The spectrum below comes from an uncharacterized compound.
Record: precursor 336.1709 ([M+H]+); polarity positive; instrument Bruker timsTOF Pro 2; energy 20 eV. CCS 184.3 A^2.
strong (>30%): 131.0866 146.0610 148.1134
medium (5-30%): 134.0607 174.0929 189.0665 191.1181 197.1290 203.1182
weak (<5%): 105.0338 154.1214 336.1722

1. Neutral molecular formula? C20H21N3O2
2. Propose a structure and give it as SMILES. O=C1Cc2cc(CNC(=O)NCC3CC3c3ccccc3)ccc2N1
